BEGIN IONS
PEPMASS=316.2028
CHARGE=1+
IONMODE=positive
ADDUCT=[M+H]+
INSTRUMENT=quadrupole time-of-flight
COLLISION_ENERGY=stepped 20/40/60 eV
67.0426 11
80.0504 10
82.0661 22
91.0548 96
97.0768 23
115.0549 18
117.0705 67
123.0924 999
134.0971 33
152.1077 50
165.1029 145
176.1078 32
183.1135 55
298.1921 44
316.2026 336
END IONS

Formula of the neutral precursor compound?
C18H25N3O2
Present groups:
amide; alcohol; benzene ring; pyrazole
Structure, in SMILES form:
Cc1n[nH]c(C)c1C(C)CC(=O)NCC(O)Cc1ccccc1
